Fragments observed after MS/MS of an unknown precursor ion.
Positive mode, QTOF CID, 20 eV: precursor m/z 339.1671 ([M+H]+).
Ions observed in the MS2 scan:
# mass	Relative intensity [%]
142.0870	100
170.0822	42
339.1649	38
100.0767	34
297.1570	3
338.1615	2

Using [M+H]+, the arithmetic 339.1671 - 1.0073 gives 338.1598 Da for M.
We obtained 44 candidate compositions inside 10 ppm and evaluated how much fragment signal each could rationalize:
C12H23FN4O6 -1.0 ppm, 100%
C15H22N4O5 +2.4 ppm, 100%
C13H27N2O6P -2.5 ppm, 100%
Tie-break: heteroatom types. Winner C15H22N4O5 (+2.4 ppm, RDBE 7); runner-up C12H23FN4O6 needs more element kinds.
Explained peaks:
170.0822 C8H12NO3+, loss of C7H11N3O2
142.0870 C7H12NO2+, loss of C8H11N3O3
100.0767 C5H10NO+, loss of C10H13N3O4
Best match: COC1CC(C(=O)N2CC(OCc3nc(C)no3)C2)N(C(C)=O)C1 [C15H22N4O5]
